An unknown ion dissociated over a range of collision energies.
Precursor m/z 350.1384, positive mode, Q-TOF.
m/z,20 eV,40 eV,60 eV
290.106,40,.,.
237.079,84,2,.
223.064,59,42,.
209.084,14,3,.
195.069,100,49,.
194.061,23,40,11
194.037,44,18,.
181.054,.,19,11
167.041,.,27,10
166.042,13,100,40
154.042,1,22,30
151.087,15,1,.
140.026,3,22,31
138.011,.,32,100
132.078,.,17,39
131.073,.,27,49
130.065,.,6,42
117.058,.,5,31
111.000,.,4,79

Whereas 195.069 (C10H12ClN2+) is the most intense fragment under gentle conditions, 138.011 (C7H5ClN+) prevails under harsh ones.
adduct: [M+H]+
fragments: 237.079 C12H14ClN2O+, 223.064 C11H12ClN2O+, 209.084 C11H14ClN2+, 195.069 C10H12ClN2+, 194.037 C10H9ClNO+, 181.054 C9H10ClN2+, 166.042 C9H9ClN+, 154.042 C8H9ClN+
formula: C16H20ClN5O2
smiles: COCc1cn(CC(=O)N2CCN(c3cccc(Cl)c3)CC2)nn1
name: 1-[4-(3-chlorophenyl)piperazin-1-yl]-2-[4-(methoxymethyl)-1H-1,2,3-triazol-1-yl]ethan-1-one
